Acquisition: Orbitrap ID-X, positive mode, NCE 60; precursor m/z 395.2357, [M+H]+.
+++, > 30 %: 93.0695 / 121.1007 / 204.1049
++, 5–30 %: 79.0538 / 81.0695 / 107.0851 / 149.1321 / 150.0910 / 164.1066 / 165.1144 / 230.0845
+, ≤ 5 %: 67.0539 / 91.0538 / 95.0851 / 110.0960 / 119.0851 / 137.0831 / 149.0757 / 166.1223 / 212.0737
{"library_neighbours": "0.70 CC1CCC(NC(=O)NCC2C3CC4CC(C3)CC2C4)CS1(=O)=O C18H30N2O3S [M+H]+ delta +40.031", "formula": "C21H34N2O3S", "precursor_ion": "C21H35N2O3S+", "fragments": "230.0845 C10H16NO3S+, 204.1049 C9H18NO2S+, 165.1144 C10H15NO+, 149.1321 C11H17+, 121.1007 C9H13+, 107.0851 C8H11+, 93.0695 C7H9+, 81.0695 C6H9+", "smiles": "O=C(NCC12CC3CC(CC(C3)C1)C2)N1CCC2(CC1)CCS(=O)(=O)CC2"}
